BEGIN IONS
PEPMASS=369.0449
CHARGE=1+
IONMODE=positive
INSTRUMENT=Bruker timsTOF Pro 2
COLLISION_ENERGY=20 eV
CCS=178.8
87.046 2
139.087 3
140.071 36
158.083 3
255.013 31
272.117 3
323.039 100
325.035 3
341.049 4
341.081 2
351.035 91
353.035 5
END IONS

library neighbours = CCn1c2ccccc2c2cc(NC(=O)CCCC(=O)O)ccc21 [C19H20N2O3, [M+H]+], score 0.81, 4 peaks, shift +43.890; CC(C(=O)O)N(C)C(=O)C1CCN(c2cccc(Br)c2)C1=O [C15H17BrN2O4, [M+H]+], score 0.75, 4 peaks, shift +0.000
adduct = [M+H]+
formula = C15H17BrN2O4
smiles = O=C(O)CCCC(=O)N1CCNC(=O)C1c1ccc(Br)cc1
name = 5-[2-(4-bromophenyl)-3-oxopiperazin-1-yl]-5-oxopentanoic acid
